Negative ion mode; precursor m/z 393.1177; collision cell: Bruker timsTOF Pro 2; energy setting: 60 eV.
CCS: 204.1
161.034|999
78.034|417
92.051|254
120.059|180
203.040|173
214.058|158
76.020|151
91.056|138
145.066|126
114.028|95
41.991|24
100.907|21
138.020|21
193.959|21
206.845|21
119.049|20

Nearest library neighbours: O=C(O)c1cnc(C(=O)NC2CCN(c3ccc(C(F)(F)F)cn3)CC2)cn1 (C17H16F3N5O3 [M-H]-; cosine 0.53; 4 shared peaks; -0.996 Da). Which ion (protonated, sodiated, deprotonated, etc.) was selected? [M-H]-. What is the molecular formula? C18H17F3N4O3. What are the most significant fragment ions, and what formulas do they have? 214.058 C9H7F3N3-, 161.034 C6H4F3N2-, 78.034 C5H4N-. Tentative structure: O=C(NC1CCN(c2ccc(C(F)(F)F)cn2)CC1)c1ccc(C(=O)O)nc1. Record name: 5-({1-[5-(trifluoromethyl)pyridin-2-yl]piperidin-4-yl}carbamoyl)pyridine-2-carboxylic acid.
